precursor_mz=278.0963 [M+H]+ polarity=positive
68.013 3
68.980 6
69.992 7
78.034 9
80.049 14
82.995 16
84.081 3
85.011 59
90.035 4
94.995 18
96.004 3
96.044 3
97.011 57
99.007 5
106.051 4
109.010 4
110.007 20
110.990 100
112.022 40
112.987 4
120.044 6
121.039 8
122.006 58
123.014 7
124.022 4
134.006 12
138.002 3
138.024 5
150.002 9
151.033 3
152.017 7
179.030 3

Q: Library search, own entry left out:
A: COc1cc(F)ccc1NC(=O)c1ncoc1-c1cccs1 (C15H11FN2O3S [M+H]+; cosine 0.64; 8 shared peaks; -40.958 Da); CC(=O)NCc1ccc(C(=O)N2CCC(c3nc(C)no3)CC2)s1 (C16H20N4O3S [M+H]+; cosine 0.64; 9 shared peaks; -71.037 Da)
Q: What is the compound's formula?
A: C13H15N3O2S
Q: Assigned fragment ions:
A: 150.002 C7H4NOS+; 134.006 C7H4NS+; 123.014 C6H5NS+; 122.006 C6H4NS+; 85.011 C4H5S+; 82.995 C4H3S+; 80.049 C5H6N+; 78.034 C5H4N+
Q: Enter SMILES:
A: CN(CC1CC1)C(=O)Nc1cc(-c2cccs2)on1
Q: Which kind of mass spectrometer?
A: Bruker timsTOF Pro 2
Q: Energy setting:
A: 60 eV
Q: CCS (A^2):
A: 163.4
